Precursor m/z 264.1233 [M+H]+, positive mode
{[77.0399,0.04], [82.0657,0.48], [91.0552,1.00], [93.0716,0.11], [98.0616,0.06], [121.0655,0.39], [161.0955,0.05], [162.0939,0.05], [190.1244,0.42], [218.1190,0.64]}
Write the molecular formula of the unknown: C14H17NO4
Fragment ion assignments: 218.1190 C13H16NO2+; 190.1244 C12H16NO+; 121.0655 C8H9O+; 91.0552 C7H7+; 82.0657 C5H8N+
Deduced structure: c1ccc(C)c(OCC(=O)NC2(C(=O)O)CCC2)c1
Instrument: Bruker timsTOF Pro 2
CE: 20/40/60 eV combined
CCS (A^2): 159.9
